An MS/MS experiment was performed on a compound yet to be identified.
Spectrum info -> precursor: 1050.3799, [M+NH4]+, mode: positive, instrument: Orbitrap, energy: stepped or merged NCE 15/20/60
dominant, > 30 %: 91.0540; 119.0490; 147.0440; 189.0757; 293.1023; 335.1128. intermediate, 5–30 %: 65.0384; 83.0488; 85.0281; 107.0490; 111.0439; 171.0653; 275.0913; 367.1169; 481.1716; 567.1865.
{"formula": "C49H60O24", "smiles": "CC(=O)OC1C(C)OC(OC2C(C)OC(OC3C(C)OC(c4c(O)cc(OC5OC(CO)C(O)C5O)c(C(=O)CCc5ccc(O)cc5)c4O)C(O)C3O)C(O)C2OC(=O)C=Cc2ccc(O)cc2)C(O)C1O"}
